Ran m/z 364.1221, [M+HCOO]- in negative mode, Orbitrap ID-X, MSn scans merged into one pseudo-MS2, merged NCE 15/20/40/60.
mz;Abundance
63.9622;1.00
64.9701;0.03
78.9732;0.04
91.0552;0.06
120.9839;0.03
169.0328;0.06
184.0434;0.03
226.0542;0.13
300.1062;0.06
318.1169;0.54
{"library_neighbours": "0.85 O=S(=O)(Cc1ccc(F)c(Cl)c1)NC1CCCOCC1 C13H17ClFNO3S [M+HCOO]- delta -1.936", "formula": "C17H21NO3S", "fragments": "318.1169 C17H20NO3S-; 300.1062 C17H18NO2S-; 226.0542 C10H12NO3S-; 169.0328 C8H9O2S-; 63.9622 O2S-", "smiles": "Cc1cccc(CS(=O)(=O)NCC(O)Cc2ccccc2)c1"}
